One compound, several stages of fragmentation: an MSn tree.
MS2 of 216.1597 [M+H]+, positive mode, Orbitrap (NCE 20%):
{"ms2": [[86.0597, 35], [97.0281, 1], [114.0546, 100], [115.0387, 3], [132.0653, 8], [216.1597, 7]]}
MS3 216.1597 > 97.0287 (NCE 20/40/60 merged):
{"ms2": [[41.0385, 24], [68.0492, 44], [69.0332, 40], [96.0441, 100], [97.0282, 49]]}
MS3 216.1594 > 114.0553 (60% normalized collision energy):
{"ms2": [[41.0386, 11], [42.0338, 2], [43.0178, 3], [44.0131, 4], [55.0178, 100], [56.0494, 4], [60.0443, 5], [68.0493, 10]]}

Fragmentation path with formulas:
C11H22NO3+ -(C6H17NO)-> C5H5O2+
C11H22NO3+ -(C6H14O)-> C5H8NO2+
Molecular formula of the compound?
C11H21NO3
Structure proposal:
CCCCCCOC(=O)CCC(=O)CN
Putative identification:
Hexaminolevulinate
